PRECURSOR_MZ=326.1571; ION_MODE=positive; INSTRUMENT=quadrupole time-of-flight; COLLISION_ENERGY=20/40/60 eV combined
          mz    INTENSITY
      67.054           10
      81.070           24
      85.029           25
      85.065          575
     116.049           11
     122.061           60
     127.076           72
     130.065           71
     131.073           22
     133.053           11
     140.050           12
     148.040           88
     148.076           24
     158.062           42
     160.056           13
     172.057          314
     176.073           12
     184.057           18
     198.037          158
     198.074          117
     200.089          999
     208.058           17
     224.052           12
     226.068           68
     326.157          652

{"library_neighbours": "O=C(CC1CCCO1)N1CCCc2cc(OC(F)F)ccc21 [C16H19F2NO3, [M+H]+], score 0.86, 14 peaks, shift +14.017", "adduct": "[M+H]+", "formula": "C17H21F2NO3", "fragments": "226.068 C11H10F2NO2+, 200.089 C10H12F2NO+, 198.074 C10H10F2NO+, 198.037 C9H6F2NO2+, 172.057 C8H8F2NO+, 130.065 C9H8N+, 127.076 C7H11O2+, 85.065 C5H9O+", "smiles": "O=C(CC1CCCCO1)N1CCCc2cc(OC(F)F)ccc21"}
